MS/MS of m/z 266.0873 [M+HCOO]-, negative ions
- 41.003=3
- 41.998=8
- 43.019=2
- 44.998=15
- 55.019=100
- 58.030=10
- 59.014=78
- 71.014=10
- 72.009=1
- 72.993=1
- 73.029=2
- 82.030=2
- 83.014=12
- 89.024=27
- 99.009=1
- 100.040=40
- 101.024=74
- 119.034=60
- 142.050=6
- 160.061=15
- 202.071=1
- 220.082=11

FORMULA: C8H15NO6
PRECURSOR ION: C9H16NO8-
NP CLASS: Carbohydrates / Aminosugars and aminoglycosides
SMILES: CC(=O)NC(C=O)C(O)C(O)C(O)CO
INSTRUMENT: Orbitrap ID-X, MSn scans merged into one pseudo-MS2
COLLISION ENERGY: merged NCE 15/20/40/60
